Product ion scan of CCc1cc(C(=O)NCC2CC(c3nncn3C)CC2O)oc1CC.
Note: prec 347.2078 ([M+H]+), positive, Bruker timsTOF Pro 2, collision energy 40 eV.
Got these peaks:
(84.056,4) C3H6N3+
(95.086,3) C7H11+
(147.080,6)
(150.102,2) C8H12N3+
(151.076,100) C9H11O2+
(162.104,52) C9H12N3+
(205.110,16) C10H13N4O+
(223.120,2) C10H15N4O2+
Ion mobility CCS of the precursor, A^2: 190.5
